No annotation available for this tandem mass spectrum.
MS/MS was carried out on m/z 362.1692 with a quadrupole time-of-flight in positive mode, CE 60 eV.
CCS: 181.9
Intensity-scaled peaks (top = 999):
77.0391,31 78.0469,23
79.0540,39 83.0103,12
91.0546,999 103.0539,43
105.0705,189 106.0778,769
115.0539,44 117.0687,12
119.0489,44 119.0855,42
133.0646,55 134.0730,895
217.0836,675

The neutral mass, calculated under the [M+H]+ assumption, is 362.1692 - 1.0073 = 361.1619 Da.
Within 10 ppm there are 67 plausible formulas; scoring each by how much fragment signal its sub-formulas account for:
C16H22F3N3O3 +1.7 ppm, 100%
C14H19N9O3 +2.3 ppm, 100%
C12H21F2N9S +2.9 ppm, 100%
C21H28ClNS -3.3 ppm, 100%
C18H23N3O5 -5.1 ppm, 100%
While C16H22F3N3O3 and C14H19N9O3 explain an equal share of the peaks, the assignment goes to C16H22F3N3O3 (+1.7 ppm, RDBE 6).
Peak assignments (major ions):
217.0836 C11H12F3O+, loss of C5H11N3O2
133.0646 C9H9O+, loss of C7H14F3N3O2
119.0855 C9H11+, loss of C7H12F3N3O3
119.0489 C8H7O+, loss of C8H16F3N3O2
115.0539 C9H7+, loss of C7H16F3N3O3
103.0539 C8H7+, loss of C8H16F3N3O3
91.0546 C7H7+, loss of C9H16F3N3O3; benzyl/tropylium
77.0391 C6H5+, loss of C10H18F3N3O3; phenyl
Substructures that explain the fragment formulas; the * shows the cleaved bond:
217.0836 *Cc1cc(C)c(OCC(F)(F)F)c(C)c1
119.0855 *Cc1cc(C)c(*)c(C)c1
119.0489 *Oc1c(C)cc(*)cc1C
115.0539 *Cc1cc(C)c(*)c(C)c1
Match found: C16H22F3N3O3 / Cc1cc(CN(C)C(C)C(=O)NC(N)=O)cc(C)c1OCC(F)(F)F
